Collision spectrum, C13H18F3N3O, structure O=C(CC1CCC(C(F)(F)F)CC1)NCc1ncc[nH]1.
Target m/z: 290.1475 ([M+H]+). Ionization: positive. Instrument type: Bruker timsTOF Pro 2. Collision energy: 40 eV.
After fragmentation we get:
HIGH [above 30% of base peak]: [81.045 [C4H5N2+]]
MID [5-30%]: [125.076 [C8H10F+] 98.072 [C4H8N3+] 145.083 [C8H11F2+]]
LOW [below 5%]: [97.045 [C6H6F+] 165.089 [C8H12F3+] 105.070 [C8H9+] 103.036 [C5H5F2+] 79.055]
Ion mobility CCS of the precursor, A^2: 165.0
